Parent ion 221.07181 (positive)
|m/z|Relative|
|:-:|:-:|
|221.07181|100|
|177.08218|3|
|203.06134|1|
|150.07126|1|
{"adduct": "[M+H]+", "formula": "C11H9FN2O2", "precursor_ion": "C11H10FN2O2+", "groups": "carboxylic acid, benzene ring, pyrazole, aryl fluoride", "smiles": "Cn1cc(-c2ccc(F)c(C(=O)O)c2)cn1", "instrument": "Orbitrap ID-X", "collision_energy": "NCE 20"}
